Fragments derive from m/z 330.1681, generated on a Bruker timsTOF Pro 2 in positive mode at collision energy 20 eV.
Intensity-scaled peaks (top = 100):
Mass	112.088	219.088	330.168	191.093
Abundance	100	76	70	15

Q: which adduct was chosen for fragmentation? [M+H]+
Candidate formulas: C15H19N7O2 (+2.4 ppm), C15H21F6N (+9.1 ppm), C12H20F5N5 (-9.3 ppm); 41 CHNOPSFCl formulas within 10 ppm
What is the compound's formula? C15H19N7O2
Identify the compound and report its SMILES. Cc1cc(NC(=O)Cn2cnc3c(cnn3C(C)C)c2=O)n(C)n1
